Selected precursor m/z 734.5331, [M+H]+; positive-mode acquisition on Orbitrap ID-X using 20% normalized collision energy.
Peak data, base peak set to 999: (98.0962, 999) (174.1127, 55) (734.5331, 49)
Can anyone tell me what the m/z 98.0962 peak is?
C6H12N+
Formula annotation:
C41H71N3O8
What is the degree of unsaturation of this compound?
8
What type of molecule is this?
Organic oxygen compounds / Organooxygen compounds
Proposed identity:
Tildipirosin
Give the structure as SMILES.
CCC1OC(=O)CC(O)C(C)C(OC2OC(C)C(O)C(N(C)C)C2O)C(CCN2CCCCC2)CC(C)C(=O)C=CC(C)=CC1CN1CCCCC1
